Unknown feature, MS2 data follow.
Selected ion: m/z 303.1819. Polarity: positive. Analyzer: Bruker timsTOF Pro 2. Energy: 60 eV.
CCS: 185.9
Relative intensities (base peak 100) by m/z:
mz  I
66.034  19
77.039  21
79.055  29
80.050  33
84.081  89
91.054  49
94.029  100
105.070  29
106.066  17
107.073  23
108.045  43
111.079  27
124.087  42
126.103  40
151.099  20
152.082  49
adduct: [M+H]+
neutral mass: 302.1743
precursor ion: C16H23N4O2+
formula: C16H22N4O2
groups: amide; phenol; pyridine; pyrazole
smiles: Cc1nn(C)c(NC(=O)c2cc(O)nc(CC(C)C)c2)c1C
name: 2-hydroxy-6-(2-methylpropyl)-N-(1,3,4-trimethyl-1H-pyrazol-5-yl)pyridine-4-carboxamide
